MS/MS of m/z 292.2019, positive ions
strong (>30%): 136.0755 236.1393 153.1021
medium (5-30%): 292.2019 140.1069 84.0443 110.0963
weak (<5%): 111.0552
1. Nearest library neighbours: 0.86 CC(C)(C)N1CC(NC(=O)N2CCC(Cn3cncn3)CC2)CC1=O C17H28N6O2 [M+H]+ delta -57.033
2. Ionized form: [M+H]+
3. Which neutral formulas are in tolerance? C16H25N3O2 (-0.2 ppm), C9H25N9S (-2.5 ppm), C11H26ClN7 (+2.8 ppm), C13H26FN3O3 (-4.1 ppm)
4. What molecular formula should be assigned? C16H25N3O2
5. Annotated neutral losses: C4H8 (butene) to 236.1393
6. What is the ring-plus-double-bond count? 6
7. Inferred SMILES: CC(C)n1cccc1C(=O)NC1CC(=O)N(C(C)(C)C)C1
8. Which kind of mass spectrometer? Orbitrap ID-X
9. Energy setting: NCE 15
